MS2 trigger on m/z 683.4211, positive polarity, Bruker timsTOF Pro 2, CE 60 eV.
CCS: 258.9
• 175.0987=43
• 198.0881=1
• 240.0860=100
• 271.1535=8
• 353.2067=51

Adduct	[2M+Na]+
Neutral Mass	330.2168
Formula	C17H26N6O
Precursor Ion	C34H52N12NaO2+
Fragments	353.2067 C17H26N6NaO+; 271.1535 C13H20N4NaO+; 240.0860 C10H11N5NaO+; 175.0987 C9H11N4+
Smiles	c1cnc(C(NC(=O)N2CCCC(C)(C)C2)c2nccn2C)n1C
